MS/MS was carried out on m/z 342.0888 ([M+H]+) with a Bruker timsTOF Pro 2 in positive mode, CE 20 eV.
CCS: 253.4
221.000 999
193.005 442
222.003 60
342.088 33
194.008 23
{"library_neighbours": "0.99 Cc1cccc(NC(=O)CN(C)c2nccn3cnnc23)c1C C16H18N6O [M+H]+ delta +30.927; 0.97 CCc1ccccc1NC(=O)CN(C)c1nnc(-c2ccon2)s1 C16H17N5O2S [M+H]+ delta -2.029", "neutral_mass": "341.0810", "formula": "C15H14F3N3OS", "fragments": "221.000 C7H4F3N2OS+, 193.005 C6H4F3N2S+", "smiles": "Cc1ccc(NC(=O)CSc2nccc(C(F)(F)F)n2)c(C)c1"}
